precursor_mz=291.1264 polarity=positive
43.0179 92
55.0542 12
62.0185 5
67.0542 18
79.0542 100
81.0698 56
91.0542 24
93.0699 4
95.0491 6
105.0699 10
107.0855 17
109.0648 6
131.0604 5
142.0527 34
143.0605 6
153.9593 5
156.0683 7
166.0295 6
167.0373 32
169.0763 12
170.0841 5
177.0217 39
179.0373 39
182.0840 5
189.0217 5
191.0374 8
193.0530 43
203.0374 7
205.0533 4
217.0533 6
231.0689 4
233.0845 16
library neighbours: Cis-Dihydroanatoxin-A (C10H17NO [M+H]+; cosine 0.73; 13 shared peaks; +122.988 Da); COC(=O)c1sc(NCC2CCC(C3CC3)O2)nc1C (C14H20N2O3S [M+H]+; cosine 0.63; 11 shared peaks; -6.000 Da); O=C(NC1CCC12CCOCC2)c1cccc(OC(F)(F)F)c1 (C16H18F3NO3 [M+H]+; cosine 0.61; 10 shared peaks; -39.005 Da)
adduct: [M+H]+
neutral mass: 290.1186
formula: C16H19ClN2O
precursor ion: C16H20ClN2O+
smiles: Cc1c(N2C3CCC2CC(C)(O)C3)ccc(C#N)c1Cl
instrument: Orbitrap ID-X
collision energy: NCE 60%
